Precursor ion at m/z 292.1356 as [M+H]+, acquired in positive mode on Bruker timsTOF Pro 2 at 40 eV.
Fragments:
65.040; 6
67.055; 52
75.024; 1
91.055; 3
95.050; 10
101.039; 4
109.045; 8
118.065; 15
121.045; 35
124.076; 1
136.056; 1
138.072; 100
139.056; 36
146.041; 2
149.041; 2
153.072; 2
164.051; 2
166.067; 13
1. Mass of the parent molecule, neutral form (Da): 291.1271
2. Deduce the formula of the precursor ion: C16H19FNO3+
3. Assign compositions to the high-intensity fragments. 139.056 C8H8FO+; 138.072 C8H9FN+; 121.045 C8H6F+; 118.065 C8H8N+; 67.055 C5H7+
4. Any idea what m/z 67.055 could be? C5H7+
5. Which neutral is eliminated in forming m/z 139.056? C8H11NO2
6. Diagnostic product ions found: 109.045 = fluorobenzyl; 91.055 = benzyl/tropylium
7. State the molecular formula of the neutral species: C16H18FNO3
8. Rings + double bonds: 8
9. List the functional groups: ester; amide; methoxy; benzene ring; aryl fluoride
10. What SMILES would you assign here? COC(=O)C(CNC(=O)C1CC=CC1)c1ccc(F)cc1
